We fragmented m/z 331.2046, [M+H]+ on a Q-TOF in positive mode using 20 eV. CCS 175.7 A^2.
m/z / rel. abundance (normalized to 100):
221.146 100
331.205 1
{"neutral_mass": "330.1968", "formula": "C17H23FN6", "precursor_ion": "C17H24FN6+", "smiles": "n1nnn(C2CC2)c1C(C)N1CCN(Cc2cccc(F)c2)CC1"}
